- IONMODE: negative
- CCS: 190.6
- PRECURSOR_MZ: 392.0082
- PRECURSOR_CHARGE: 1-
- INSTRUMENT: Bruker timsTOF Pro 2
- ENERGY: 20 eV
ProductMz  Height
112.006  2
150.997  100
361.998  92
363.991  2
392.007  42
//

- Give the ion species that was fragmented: [M-H]-
- Which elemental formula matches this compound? C16H16BrN3O2S
- Predicted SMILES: Cc1ccc2c(c1Br)CN(C(=O)Nc1nc3c(s1)COCC3)C2
